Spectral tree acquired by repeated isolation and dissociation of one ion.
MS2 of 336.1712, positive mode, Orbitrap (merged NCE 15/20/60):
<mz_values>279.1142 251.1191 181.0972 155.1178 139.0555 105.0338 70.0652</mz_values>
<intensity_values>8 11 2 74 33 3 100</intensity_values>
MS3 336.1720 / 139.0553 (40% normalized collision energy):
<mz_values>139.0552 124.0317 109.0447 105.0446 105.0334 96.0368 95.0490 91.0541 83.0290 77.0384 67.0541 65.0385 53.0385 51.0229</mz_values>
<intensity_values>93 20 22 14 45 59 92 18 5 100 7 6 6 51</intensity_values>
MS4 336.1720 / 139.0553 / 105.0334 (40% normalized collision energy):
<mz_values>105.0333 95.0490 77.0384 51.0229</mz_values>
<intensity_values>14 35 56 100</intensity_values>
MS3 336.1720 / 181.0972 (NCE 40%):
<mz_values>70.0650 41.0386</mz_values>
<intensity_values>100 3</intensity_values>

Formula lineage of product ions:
C17H23FN3O3+, minus C9H15N3O2 gives C8H8FO+, minus CH3F gives C7H5O+
C17H23FN3O3+, minus C8H10FNO gives C9H13N2O2+
So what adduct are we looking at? [M+H]+
Suggest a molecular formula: C17H22FN3O3
Structure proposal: COc1ccc(CNC(=O)N2CCCC2C(=O)NC2CC2)cc1F
